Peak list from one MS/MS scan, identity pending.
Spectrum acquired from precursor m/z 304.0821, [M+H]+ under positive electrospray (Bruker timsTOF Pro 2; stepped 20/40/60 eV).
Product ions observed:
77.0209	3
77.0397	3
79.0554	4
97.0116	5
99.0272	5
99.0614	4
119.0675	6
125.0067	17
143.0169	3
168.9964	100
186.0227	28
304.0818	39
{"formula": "C13H15F2NO3S", "rdbe": "6", "groups": "carboxylic acid; amide; thiophene", "smiles": "C=CCC(C)(NC(=O)c1cc(C)c(C(=O)O)s1)C(F)F"}
